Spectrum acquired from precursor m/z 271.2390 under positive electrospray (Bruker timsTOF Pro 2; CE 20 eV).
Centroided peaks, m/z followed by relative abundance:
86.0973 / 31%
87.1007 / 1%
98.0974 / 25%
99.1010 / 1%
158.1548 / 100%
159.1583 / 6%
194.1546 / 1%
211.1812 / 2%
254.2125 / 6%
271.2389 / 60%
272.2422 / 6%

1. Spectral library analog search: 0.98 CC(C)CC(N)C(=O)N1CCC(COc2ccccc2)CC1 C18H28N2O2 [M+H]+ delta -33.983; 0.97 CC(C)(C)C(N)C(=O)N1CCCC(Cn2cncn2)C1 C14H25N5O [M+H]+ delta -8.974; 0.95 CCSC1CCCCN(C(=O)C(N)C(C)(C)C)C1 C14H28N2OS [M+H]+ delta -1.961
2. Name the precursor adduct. [M+H]+
3. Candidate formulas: C15H30N2O2 (+3.7 ppm)
4. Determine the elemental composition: C15H30N2O2
5. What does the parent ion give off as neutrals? H3N (ammonia) to 254.2125
6. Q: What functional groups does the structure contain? amide, primary amine
7. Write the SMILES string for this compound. C1CC(OCCC)CCCN1C(=O)C(N)CC(C)C
